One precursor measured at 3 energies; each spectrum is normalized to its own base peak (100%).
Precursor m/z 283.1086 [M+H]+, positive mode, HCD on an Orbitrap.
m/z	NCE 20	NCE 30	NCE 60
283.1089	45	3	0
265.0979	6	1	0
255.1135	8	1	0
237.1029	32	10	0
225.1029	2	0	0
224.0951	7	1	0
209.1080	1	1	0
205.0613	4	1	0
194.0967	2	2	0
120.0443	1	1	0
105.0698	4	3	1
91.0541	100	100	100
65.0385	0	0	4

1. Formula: C16H14N2O3
2. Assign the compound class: Indazoles
3. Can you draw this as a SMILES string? O=C(O)COc1nn(Cc2ccccc2)c2ccccc12
4. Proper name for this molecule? bendazac
